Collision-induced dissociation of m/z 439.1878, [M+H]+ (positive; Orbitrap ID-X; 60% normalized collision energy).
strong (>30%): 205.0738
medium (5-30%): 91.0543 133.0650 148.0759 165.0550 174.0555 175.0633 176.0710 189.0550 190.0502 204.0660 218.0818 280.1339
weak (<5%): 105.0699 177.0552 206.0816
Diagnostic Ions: 91.0543 = benzyl/tropylium
Formula: C24H26N2O6
Groups: amide, ketone, methoxy, benzene ring
Name: Brasiliamide A
Smiles: COc1cc(CC(=CNC(C)=O)N(CC(=O)Cc2ccccc2)C(C)=O)cc2c1OCO2
